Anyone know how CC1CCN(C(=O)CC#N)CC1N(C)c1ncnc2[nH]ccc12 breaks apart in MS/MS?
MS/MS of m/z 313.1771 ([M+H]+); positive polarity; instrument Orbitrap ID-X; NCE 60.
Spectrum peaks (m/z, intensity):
- strong (>30%): 98.0961; 149.0820; 173.0822
- medium (5-30%): 56.0492; 69.0695; 81.0696; 93.0444; 122.0711; 132.0554; 134.0585
- weak (<5%): 57.0445; 79.0539; 82.0648; 96.0441; 124.0754; 201.1135
